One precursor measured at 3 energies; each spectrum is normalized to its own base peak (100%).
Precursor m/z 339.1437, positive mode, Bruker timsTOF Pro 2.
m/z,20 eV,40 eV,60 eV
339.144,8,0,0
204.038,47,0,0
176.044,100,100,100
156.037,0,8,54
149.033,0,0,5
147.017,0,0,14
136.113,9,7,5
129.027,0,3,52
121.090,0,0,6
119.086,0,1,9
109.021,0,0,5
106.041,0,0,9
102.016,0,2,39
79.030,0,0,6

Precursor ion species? [M+H]+
Major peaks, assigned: 204.038 C7H5F3N3O+; 176.044 C6H5F3N3+; 147.017 C5H2F3N2+
Neutral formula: C16H17F3N4O
Structure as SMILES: Cc1cc(C)c(NC(=O)CNc2nccc(C(F)(F)F)n2)c(C)c1
Molecule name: 2-{[4-(trifluoromethyl)pyrimidin-2-yl]amino}-N-(2,4,6-trimethylphenyl)acetamide
